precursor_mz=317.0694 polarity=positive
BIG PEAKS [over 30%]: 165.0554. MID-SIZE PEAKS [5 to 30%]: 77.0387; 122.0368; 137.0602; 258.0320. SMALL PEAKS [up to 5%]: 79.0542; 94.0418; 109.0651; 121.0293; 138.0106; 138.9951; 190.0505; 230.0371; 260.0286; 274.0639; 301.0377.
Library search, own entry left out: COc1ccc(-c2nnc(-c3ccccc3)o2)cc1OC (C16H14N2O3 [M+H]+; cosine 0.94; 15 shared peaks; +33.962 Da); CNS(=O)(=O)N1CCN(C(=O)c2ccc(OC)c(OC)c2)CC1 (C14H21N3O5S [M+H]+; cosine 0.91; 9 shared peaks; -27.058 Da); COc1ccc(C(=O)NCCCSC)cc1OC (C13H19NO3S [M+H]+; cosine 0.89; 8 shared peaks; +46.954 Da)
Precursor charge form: [M+H]+
Which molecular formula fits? C16H13ClN2O3
Which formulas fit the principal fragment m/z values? 301.0377 C15H10ClN2O3+; 137.0602 C8H9O2+; 109.0651 C7H9O+; 79.0542 C6H7+; 77.0387 C6H5+
What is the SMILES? COc1ccc(-c2nnc(-c3ccc(Cl)cc3)o2)cc1OC
Instrument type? Bruker timsTOF Pro 2
Collision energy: 40 eV
CCS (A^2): 174.8
